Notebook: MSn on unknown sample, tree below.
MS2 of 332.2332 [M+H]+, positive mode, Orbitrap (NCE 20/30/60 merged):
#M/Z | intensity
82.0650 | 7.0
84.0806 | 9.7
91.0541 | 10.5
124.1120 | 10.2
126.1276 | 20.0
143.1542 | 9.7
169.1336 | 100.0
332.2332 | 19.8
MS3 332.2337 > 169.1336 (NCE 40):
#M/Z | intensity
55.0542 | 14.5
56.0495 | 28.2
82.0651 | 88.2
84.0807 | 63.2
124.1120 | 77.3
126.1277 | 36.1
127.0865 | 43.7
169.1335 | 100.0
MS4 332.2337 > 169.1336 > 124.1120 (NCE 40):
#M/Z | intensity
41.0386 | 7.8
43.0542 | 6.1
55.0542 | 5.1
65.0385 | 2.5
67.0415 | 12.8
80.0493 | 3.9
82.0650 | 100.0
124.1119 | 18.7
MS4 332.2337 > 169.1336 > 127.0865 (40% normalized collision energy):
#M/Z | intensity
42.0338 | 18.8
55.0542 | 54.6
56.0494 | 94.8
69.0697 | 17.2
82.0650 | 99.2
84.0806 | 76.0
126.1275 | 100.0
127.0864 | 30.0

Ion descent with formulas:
C19H30N3O2+ -(C10H13NO)-> C9H17N2O+ -(CH3NO)-> C8H14N+
C19H30N3O2+ -(C10H13NO)-> C9H17N2O+ -(C3H6)-> C6H11N2O+
1. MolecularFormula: C19H29N3O2
2. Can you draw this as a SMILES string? CCCN1CCC(CNC(=O)NC(C)C2COc3ccccc32)C1
